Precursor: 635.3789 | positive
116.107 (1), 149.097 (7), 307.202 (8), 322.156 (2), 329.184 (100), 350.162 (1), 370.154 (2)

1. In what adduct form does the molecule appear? [2M+Na]+
2. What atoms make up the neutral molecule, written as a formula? C17H26N2O3
3. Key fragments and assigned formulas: 329.184 C17H26N2NaO3+; 149.097 C10H13O+
4. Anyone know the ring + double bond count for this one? 6
5. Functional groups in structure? alcohol; urea; benzene ring
6. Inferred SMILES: CCOc1ccc(C(C)NC(=O)NCC2CCCC2O)cc1
7. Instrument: Bruker timsTOF Pro 2
8. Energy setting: stepped 20/40/60 eV
9. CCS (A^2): 254.7
